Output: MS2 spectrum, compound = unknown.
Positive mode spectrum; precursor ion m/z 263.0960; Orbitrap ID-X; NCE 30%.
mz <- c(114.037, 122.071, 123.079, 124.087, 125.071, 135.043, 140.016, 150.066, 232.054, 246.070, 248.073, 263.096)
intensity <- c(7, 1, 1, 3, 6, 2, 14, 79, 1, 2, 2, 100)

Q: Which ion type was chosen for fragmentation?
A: [M+H]+
Q: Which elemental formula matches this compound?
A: C12H14N4OS
Q: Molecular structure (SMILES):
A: CNc1ccc(NC(=O)c2sc(C)nc2C)cn1
